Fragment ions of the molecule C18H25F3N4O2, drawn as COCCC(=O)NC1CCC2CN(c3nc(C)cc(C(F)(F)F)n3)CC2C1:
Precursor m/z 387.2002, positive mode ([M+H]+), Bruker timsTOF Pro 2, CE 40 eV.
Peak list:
79.055 ... 3 / 87.045 ... 3 (C4H7O2+) / 95.086 ... 7 (C7H11+) / 107.086 ... 4 (C8H11+) / 178.059 ... 6 (C6H7F3N3+) / 190.059 ... 67 (C7H7F3N3+) / 204.075 ... 11 (C8H9F3N3+) / 216.075 ... 3 (C9H9F3N3+) / 284.138 ... 100 (C14H17F3N3+) / 301.164 ... 11 (C14H20F3N4+)
387.201 ... 3 (C18H26F3N4O2+)
Collision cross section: 185.6
